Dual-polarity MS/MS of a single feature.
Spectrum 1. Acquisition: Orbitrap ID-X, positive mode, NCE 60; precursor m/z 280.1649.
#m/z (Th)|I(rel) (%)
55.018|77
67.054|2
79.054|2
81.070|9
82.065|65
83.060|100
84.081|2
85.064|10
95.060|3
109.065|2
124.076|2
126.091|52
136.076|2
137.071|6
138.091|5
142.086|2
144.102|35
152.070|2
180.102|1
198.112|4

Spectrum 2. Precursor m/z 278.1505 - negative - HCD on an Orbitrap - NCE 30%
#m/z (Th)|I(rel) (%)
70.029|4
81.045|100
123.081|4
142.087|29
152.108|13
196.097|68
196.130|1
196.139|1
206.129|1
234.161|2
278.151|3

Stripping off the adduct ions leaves 279.1576 from 280.1649 as [M+H]+; 279.1578 from 278.1505 as [M-H]-.
1. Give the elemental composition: C14H21N3O3
2. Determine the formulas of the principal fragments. from the [M+H]+ precursor, 144.102 C7H14NO2+, 126.091 C7H12NO+, 83.060 C4H7N2+, 82.065 C5H8N+, 55.018 C3H3O+
3. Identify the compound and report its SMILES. Cc1cnn(CCC(=O)N2CCC(CC(=O)O)CC2)c1
